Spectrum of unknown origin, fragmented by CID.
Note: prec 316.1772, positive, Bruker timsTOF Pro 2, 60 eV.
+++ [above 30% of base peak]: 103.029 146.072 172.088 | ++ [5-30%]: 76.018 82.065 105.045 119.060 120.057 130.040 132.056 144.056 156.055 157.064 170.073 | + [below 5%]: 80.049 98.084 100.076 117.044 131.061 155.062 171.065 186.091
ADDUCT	[M+H]+
FORMULA	C16H21N5O2
SMILES	C(=O)(CN1CCN(c2cc(C#N)ccn2)CC1)N1CCOCC1
